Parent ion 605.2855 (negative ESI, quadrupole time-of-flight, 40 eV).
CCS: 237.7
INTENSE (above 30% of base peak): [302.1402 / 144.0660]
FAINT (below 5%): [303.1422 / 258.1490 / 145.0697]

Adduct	[2M-H]-
Formula	C17H21NO4
Groups	carboxylic acid; amide; benzene ring; morpholine
Smiles	O=C(O)CC1COCCN1C(=O)C1CCCc2ccccc21
Name	2-[4-(1,2,3,4-tetrahydronaphthalene-1-carbonyl)morpholin-3-yl]acetic acid
